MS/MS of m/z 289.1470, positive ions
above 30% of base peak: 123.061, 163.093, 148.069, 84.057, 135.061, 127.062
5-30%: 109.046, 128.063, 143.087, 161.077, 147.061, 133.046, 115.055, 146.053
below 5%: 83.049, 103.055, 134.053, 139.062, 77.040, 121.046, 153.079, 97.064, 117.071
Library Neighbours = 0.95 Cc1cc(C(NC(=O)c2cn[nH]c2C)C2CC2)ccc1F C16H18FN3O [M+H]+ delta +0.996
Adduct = [M+H]+
Formula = C15H17FN4O
Fragments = 163.093 C11H12F+; 161.077 C11H10F+; 148.069 C10H9F+; 135.061 C9H8F+; 127.062 C4H7N4O+; 123.061 C8H8F+; 109.046 C7H6F+; 84.057 C3H6N3+
Smiles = Cc1cc(C(NC(=O)c2cnnn2C)C2CC2)ccc1F
Instrument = Bruker timsTOF Pro 2
Collision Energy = 40 eV
